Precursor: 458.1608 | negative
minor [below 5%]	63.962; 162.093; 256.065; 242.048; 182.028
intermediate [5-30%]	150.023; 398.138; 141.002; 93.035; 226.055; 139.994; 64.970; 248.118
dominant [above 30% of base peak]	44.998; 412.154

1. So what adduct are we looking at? [M+HCOO]-
2. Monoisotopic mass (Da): 413.1621
3. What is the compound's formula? C18H27N3O6S
4. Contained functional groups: amide; methoxy; tertiary amine; sulfonamide; benzene ring; morpholine
5. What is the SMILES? COc1ccc(S(=O)(=O)N2CCOCC2)cc1C(=O)NCCN1CCOCC1
6. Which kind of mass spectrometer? Orbitrap ID-X
7. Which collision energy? NCE 15/20/60 merged
